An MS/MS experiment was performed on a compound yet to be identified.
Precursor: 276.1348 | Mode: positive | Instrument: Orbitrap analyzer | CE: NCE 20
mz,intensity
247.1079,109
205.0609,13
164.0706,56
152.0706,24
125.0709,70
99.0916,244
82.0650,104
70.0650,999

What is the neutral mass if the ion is [M+H]+? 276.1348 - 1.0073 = 275.1275 Da.
With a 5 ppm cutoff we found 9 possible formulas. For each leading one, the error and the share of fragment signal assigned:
C9H20F3N3OS -1.4 ppm, 77%
C14H17N3O3 +1.9 ppm, 100%
C11H18FN3O4 -2.2 ppm, 89%
C12H19F2N3S +2.7 ppm, 91%
Checked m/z 125.0709 again - fits C6H9N2O+ under C14H17N3O3, nothing fits under C12H19F2N3S.
C14H17N3O3 is favoured by the fragmentation data (+1.9 ppm; RDBE 8).
Subformula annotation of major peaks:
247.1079 C13H15N2O3+, loss of CH3N
164.0706 C9H10NO2+, loss of C5H8N2O
125.0709 C6H9N2O+, loss of C8H9NO2
99.0916 C5H11N2+, loss of C9H7NO3
82.0650 C5H8N+, loss of C9H10N2O3
70.0650 C4H8N+, loss of C10H10N2O3; pyrrolinium (proline/pyrrolidine immonium)
Best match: c1ccc(NC(=O)NC2C3CNCC32)c2c1OCCO2 [C14H17N3O3]
